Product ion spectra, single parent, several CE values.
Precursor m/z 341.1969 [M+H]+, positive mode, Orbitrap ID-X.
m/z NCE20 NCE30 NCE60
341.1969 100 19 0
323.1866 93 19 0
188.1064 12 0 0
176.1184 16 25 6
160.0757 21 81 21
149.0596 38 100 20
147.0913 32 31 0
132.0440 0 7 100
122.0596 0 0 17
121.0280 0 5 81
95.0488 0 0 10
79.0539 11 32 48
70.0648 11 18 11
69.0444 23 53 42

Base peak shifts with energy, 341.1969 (C19H25N4O2+) first, then 132.0440 (C8H6NO+) at the top of the ramp.
Write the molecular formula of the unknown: C19H24N4O2
What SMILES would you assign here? O=C(NC1CC(Cn2cccn2)CC1O)c1ccc(C2CCC2)nc1
